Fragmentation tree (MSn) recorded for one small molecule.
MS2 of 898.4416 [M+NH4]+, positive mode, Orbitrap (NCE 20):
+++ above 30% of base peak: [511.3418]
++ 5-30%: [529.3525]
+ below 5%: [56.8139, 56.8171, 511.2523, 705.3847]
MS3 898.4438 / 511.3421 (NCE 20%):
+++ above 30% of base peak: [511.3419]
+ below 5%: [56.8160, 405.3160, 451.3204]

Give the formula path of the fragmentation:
C44H68NO18+, minus C12H21NO13 gives C32H47O5+
1. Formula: C44H64O18
2. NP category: Terpenoids / Triterpenoids
3. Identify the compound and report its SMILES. CC(=O)OC1CC(C)(C(=O)O)CC2C3=CC(=O)C4C5(C)CCC(OC6OC(C(=O)O)C(O)C(O)C6OC6OC(C(=O)O)C(O)C(O)C6O)C(C)(C)C5CCC4(C)C3(C)CCC12C
4. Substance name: 22-Acetoxyglycyrrhizin
5. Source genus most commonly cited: Glycyrrhiza
